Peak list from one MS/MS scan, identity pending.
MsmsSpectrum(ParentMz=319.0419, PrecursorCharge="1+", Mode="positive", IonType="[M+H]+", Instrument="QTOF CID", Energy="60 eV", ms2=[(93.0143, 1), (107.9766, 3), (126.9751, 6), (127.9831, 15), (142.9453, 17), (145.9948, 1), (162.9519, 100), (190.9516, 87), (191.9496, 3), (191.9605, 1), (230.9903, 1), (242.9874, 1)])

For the [M+H]+ case the neutral comes to 319.0419 - 1.0073 = 318.0346 Da.
formula_candidates=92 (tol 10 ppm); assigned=C13H13Cl2FN2O2; error=+2.6 ppm; rdbe=7
Product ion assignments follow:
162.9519 C6H2Cl2F+, loss of C7H12N2O2
142.9453 C6HCl2+, loss of C7H13FN2O2
127.9831 C6H2ClF+, loss of C7H12ClN2O2
126.9751 C6HClF+, loss of C7H13ClN2O2
107.9766 C6HCl+, loss of C7H13ClFN2O2
Substructures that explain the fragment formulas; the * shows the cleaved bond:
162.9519 *c1cc(Cl)c(F)cc1Cl
142.9453 *c1cc(Cl)c(*)cc1Cl
Answer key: 2,5-dichloro-4-fluoro-N-{[(2R)-6-oxopiperidin-2-yl]methyl}benzamide (C13H13Cl2FN2O2); SMILES O=C1CCCC(CNC(=O)c2cc(Cl)c(F)cc2Cl)N1
